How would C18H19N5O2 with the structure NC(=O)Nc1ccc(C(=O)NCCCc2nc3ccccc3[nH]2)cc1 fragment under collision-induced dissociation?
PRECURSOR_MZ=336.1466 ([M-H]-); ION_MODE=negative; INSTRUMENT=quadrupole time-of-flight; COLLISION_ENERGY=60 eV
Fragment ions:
157.076 100.0% C10H9N2- | 130.054 58.3% C8H6N2- | 92.049 34.7% C6H6N- | 174.104 25.6% C10H12N3-
CCS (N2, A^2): 204.5
